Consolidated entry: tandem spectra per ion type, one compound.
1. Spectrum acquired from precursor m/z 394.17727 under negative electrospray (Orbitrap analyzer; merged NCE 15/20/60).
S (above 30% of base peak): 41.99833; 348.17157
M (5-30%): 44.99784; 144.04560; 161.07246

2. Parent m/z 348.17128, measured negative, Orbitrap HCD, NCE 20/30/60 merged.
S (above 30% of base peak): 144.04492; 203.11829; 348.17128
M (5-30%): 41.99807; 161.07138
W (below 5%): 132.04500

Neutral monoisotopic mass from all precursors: 349.1791 from 394.17727 as [M+HCOO]-; 349.1786 from 348.17128 as [M-H]-.
FORMULA	C21H23N3O2
FRAGMENTS	from the [M-H]- precursor, 203.11829 C12H15N2O-; 161.07138 C9H9N2O-; 144.04492 C9H6NO-; 41.99807 CNO-
SMILES	O=C1Cc2cc(CNC(=O)NC3CCCCc4ccccc43)ccc2N1
